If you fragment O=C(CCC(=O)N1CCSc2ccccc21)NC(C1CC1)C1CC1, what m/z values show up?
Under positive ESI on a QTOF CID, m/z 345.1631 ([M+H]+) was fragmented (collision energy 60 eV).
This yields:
s (above 30% of base peak): 67.055, 77.039, 93.070, 95.086
m (5-30%): 65.039, 79.055, 80.062, 91.055, 124.022, 136.022, 150.001, 152.053
CCS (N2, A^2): 188.4
